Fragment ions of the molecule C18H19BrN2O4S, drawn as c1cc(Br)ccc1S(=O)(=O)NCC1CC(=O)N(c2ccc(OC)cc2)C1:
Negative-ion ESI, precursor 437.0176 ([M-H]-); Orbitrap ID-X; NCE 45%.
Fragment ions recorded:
64.9696; 0.024 HO2S-,
78.9183; 0.111 Br-,
120.0448; 0.095 C7H6NO-,
169.9602; 0.053,
218.9110; 0.214 C6H4BrO2S-,
233.9218; 1.000 C6H5BrNO2S-,
437.0166; 0.046 C18H18BrN2O4S-
